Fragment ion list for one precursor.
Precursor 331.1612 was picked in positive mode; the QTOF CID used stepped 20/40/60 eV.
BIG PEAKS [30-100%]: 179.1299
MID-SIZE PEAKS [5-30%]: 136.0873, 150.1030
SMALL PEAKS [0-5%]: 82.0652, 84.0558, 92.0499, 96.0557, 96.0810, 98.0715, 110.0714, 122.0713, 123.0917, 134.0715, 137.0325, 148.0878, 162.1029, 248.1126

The [M+H]+ assignment implies a neutral mass of 331.1612 - 1.0073 = 330.1539 Da.
Accurate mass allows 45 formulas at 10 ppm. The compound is C12H17F3N8 (+3.3 ppm, 7 rings plus double bonds).
Annotated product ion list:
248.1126 C9H13F3N5+, loss of C3H5N3
179.1299 C9H15N4+, loss of C3H3F3N4
150.1030 C8H12N3+, loss of C4H6F3N5
136.0873 C7H10N3+, loss of C5H8F3N5
96.0810 C6H10N+, loss of C6H8F3N7
Fragment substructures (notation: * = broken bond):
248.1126 *C1CCCCN1Cc1nnnn1CC(F)(F)F
179.1299 *CN1CCCCC1c1n[nH]c(C)n1
150.1030 *CCCCC(*)c1n[nH]c(C)n1
136.0873 *CCCC(*)c1n[nH]c(C)n1
Spectrum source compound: Cc1nc(C2CCCCN2Cc2nnnn2CC(F)(F)F)n[nH]1, C12H17F3N8.
